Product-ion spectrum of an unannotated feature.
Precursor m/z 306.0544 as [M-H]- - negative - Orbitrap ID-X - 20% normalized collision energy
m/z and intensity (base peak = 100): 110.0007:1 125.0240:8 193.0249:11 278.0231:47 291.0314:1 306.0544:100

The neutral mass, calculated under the [M-H]- assumption, is 306.0544 + 1.0073 = 307.0617 Da.
We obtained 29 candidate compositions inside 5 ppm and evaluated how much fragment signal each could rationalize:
C8H14ClN7O2S -0.5 ppm, 100%
C9H17F3NO3PS -0.7 ppm, 100%
C11H15F2N3OS2 -2.6 ppm, 100%
C13H13N3O4S -3.3 ppm, 100%
Tied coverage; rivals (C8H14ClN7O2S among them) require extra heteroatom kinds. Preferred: C13H13N3O4S, -3.3 ppm, RDBE 9.
Sub-formulas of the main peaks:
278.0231 C11H8N3O4S-, loss of ethylene (C2H4)
125.0240 C6H5O3-, loss of C7H7N3OS
Candidate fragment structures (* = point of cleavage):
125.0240 *c1cc(=O)c(OC)co1
Solution: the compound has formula C13H13N3O4S and SMILES COc1coc(C(=O)Nc2nnc(C3CCC3)s2)cc1=O.
